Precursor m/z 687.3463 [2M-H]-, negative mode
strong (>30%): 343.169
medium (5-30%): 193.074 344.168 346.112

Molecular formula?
C14H22F2N6O2
Instrument:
Bruker timsTOF Pro 2
Collision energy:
20 eV
CCS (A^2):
250.9
